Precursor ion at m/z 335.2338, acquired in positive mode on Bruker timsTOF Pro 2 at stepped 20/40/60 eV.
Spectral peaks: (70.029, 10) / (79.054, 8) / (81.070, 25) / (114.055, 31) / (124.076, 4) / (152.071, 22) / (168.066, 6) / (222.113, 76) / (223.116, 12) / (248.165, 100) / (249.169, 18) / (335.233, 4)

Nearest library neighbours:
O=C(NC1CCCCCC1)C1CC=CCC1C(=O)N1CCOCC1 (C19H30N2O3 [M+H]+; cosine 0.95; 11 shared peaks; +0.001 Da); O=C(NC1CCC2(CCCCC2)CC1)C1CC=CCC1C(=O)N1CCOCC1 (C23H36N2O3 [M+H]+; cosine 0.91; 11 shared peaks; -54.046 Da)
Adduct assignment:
[M+H]+
Neutral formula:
C19H30N2O3
Structural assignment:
CC(CCC1CC1)NC(=O)C1CC=CCC1C(=O)N1CCOCC1
